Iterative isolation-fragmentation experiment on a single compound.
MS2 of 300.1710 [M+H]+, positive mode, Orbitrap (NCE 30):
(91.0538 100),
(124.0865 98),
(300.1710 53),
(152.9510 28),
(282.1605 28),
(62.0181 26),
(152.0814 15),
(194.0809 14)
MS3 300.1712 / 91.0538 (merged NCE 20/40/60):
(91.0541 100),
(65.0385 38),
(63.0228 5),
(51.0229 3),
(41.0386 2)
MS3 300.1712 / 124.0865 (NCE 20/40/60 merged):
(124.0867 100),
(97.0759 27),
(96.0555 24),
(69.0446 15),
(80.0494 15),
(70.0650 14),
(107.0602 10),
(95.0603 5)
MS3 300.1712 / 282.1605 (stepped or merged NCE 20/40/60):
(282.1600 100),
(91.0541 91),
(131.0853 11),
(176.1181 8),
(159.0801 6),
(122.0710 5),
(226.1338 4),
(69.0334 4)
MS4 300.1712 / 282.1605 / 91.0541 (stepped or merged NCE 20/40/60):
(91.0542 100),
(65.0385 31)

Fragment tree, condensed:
C17H22N3O2+, minus C10H15N3O2 gives C7H7+
C17H22N3O2+, minus C11H12O2 gives C6H10N3+
C17H22N3O2+, minus H2O gives C17H20N3O+, minus C10H13N3O gives C7H7+
Composition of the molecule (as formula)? C17H21N3O2. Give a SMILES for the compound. CC(O)(CCc1ccccc1)C(=O)N1CCCc2[nH]ncc21. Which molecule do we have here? 2-hydroxy-2-methyl-4-phenyl-1-{2H,4H,5H,6H,7H-pyrazolo[4,3-b]pyridin-4-yl}butan-1-one.
